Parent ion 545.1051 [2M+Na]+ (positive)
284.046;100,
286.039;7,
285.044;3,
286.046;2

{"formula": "C12H11N3O2S", "fragments": "284.046 C12H11N3NaO2S+", "instrument": "Bruker timsTOF Pro 2", "collision_energy": "20 eV"}
